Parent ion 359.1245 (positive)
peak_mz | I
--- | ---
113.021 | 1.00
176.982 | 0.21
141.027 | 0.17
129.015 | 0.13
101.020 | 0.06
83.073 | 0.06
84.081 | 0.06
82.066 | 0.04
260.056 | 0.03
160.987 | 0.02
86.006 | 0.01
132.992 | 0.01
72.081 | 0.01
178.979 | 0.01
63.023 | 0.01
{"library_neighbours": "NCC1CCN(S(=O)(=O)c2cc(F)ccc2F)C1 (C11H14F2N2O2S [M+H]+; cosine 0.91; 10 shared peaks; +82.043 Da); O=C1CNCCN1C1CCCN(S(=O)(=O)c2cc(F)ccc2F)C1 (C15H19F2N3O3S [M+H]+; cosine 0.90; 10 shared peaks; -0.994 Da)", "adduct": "[M+H]+", "formula": "C16H20F2N2O3S", "fragments": "176.982 C6H3F2O2S+, 113.021 C6H3F2+, 84.081 C5H10N+, 83.073 C5H9N+, 82.066 C5H8N+", "diagnostic_ions": "84.081 = tetrahydropyridinium (piperidine type)", "smiles": "O=C(C1CCCCN1S(=O)(=O)c1cc(F)ccc1F)N1CCCC1", "instrument": "Bruker timsTOF Pro 2", "collision_energy": "60 eV", "ccs": "172.9"}
